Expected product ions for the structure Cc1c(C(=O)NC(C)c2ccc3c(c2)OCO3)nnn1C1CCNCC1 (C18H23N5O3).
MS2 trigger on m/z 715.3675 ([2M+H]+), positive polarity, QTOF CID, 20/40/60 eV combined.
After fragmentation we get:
- S above 30% of base peak: 358.1876 [C18H24N5O3+] 149.0600 [C9H9O2+]
- M 5-30%: 287.1396 84.0810 [C5H10N+]
- W below 5%: 82.0652 [C5H8N+] 153.1265 258.1135 165.1024 210.1360 [C9H16N5O+] 259.1455 206.0812 204.0661
Ion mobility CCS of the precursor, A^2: 273.2
